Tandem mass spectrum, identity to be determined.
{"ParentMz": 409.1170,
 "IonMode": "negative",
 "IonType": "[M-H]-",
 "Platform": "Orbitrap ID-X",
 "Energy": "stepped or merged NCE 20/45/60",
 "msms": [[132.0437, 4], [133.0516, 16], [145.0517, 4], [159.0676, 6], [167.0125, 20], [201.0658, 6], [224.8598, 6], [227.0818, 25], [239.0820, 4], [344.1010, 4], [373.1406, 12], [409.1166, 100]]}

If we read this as [M-H]-, the neutral should be 409.1170 + 1.0073 = 410.1243 Da.
Elemental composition C20H19ClN6O2 (-3.7 ppm, RDBE 14), picked from 101 formulas within 5 ppm.
Candidate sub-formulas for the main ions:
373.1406 C20H17N6O2-, loss of hydrogen chloride (ClH)
344.1010 C18H12N6O2-, loss of C2H6Cl
167.0125 C6H4ClN4-, loss of C14H14N2O2
159.0676 C8H7N4-, loss of C12H11ClN2O2
133.0516 C6H5N4-, loss of C14H13ClN2O2
Structural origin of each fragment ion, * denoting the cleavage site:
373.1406 *c1c[nH]c2ncnc(N3CCC(c4nc5ccc(C(=O)OC)cc5[nH]4)CC3)c12
167.0125 *N(*)c1ncnc2[nH]cc(Cl)c12
Output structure COC(=O)c1ccc2nc(C3CCN(c4ncnc5[nH]cc(Cl)c45)CC3)[nH]c2c1, formula C20H19ClN6O2.
